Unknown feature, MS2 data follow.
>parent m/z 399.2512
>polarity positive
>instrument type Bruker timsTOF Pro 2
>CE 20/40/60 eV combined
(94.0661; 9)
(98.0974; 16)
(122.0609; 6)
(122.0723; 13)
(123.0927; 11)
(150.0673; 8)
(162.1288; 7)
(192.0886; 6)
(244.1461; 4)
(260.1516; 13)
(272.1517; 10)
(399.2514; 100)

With [M+H]+ as the ion type, we get M = 399.2512 - 1.0073 = 398.2439.
53 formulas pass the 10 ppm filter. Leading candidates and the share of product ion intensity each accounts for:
C19H35N4O3P -1.9 ppm, 91%
C21H30N6O2 +2.3 ppm, 100%
C20H35ClN4O2 -2.3 ppm, 91%
C20H34N2O6 +5.6 ppm, 96%
The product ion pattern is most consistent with C21H30N6O2 (mass error +2.3 ppm, RDBE 10).
Reading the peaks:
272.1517 C14H18N5O+, loss of C7H13NO
260.1516 C13H18N5O+, loss of C8H13NO
150.0673 C7H8N3O+, loss of C14H23N3O
123.0927 C7H11N2+, loss of C14H20N4O2
122.0723 C6H8N3+, loss of C15H23N3O2
98.0974 C6H12N+, loss of C15H19N5O2
94.0661 C6H8N+, loss of C15H23N5O2
Candidate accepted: CC(=O)NC1(c2noc(C3CCc4nnn(C5CCCC5)c4C3)n2)CCCCC1, C21H30N6O2.
